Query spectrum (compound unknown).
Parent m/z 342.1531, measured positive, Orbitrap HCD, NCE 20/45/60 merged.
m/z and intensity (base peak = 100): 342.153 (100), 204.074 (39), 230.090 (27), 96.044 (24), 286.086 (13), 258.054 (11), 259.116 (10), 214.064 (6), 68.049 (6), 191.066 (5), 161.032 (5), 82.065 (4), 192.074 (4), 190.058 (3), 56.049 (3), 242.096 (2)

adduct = [M+H]+
neutral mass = 341.1463
precursor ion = C15H19F3N5O+
fragments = 259.116 C11H14F3N4+; 230.090 C10H11F3N3+; 204.074 C8H9F3N3+; 192.074 C7H9F3N3+; 161.032 C6H4F3N2+; 96.044 C5H6NO+; 82.065 C5H8N+; 68.049 C4H6N+
formula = C15H18F3N5O
rdbe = 8
groups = tertiary amine; aniline nitrogen; piperazine; pyrimidine; trifluoromethyl
smiles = Cc1cc(CN2CCN(c3cc(C(F)(F)F)nc(C)n3)CC2)on1
